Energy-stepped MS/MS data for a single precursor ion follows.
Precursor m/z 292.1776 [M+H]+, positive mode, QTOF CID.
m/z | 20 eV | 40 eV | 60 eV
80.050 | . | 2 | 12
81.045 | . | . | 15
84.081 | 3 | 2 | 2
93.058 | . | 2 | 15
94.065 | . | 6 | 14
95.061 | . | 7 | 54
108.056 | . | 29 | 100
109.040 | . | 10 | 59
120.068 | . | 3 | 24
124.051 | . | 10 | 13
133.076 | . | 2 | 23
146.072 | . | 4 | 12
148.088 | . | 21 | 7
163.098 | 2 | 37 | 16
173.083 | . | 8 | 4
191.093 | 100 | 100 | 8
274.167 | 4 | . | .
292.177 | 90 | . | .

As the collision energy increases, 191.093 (C9H11N4O+) gives way to 108.056 (C5H6N3+) as the dominant ion.
Fragment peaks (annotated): 191.093 C9H11N4O+; 163.098 C8H11N4+; 148.088 C8H10N3+; 146.072 C8H8N3+; 109.040 C5H5N2O+; 108.056 C5H6N3+; 95.061 C5H7N2+; 94.065 C6H8N+. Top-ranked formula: C14H21N5O2. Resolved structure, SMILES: CCC(O)CN1CC(C)(c2nnc(-c3cn(C)cn3)o2)C1.
